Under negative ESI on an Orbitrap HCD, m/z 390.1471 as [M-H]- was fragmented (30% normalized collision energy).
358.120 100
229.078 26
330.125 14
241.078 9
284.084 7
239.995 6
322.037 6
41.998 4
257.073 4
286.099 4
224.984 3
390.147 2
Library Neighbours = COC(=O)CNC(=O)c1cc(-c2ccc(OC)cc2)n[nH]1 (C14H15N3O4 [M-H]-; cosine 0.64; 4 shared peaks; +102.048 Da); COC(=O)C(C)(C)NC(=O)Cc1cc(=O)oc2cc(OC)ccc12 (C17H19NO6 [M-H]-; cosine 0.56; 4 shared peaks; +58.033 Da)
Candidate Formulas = C19H22FN3O5 (+0.1 ppm), C15H27ClN5O3P (+1.0 ppm), C22H27ClFNS (+1.8 ppm), C11H29N5O6S2 (-4.0 ppm); 53 CHNOPSFCl formulas within 5 ppm
Formula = C19H22FN3O5
Neutral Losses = CH4O (methanol) to 358.120
Smiles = CCOC(=O)N1CCC(Nc2c(C(=O)OC)c(=O)[nH]c3ccc(F)cc23)CC1
Name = METHYL 4-{[1-(ETHOXYCARBONYL)PIPERIDIN-4-YL]AMINO}-6-FLUORO-2-OXO-1,2-DIHYDROQUINOLINE-3-CARBOXYLATE
